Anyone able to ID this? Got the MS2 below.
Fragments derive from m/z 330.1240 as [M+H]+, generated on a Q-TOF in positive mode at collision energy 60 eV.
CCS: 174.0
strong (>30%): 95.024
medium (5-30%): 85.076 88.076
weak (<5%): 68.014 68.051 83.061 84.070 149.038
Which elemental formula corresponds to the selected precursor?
C12H20N5O4S+
For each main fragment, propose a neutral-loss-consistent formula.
95.024 C4H3N2O+; 88.076 C4H10NO+; 85.076 C4H9N2+; 83.061 C4H7N2+
Seeing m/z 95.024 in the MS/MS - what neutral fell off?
C8H17N3O3S
From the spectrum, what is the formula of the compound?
C12H19N5O4S
How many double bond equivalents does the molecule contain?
6
Inferred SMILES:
C1CN(S(=O)(=O)N2CCOCC2)CCN1C(=O)c1cn[nH]c1
Compound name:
4-{[4-(1H-pyrazole-4-carbonyl)piperazin-1-yl]sulfonyl}morpholine
